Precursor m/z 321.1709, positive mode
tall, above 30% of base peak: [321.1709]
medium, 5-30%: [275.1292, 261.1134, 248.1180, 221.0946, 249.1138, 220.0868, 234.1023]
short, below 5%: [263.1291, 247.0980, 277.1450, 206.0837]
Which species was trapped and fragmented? [M+H]+. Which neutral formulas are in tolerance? C19H20N4O (-0.3 ppm), C15H25FO6 (+0.3 ppm), C16H21FN4O2 (-3.8 ppm), C12H17FN10 (+4.5 ppm), C8H23ClF2N8O (-4.7 ppm); 15 CHNOPSFCl formulas within 5 ppm. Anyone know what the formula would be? C19H20N4O. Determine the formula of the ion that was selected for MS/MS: C19H21N4O+. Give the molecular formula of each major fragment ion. 275.1292 C17H15N4+, 263.1291 C16H15N4+, 261.1134 C16H13N4+, 249.1138 C15H13N4+, 248.1180 C16H14N3+, 234.1023 C15H12N3+, 221.0946 C14H11N3+, 220.0868 C14H10N3+. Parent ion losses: C4H9NO (morpholine) to 234.1023. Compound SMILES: c1ccc2c(-c3ccc(NC)nc3)nc(N3CCOCC3)cc2c1. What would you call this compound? N-methyl-5-[3-(morpholin-4-yl)isoquinolin-1-yl]pyridin-2-amine. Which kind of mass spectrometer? Orbitrap ID-X. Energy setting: stepped or merged NCE 20/60.
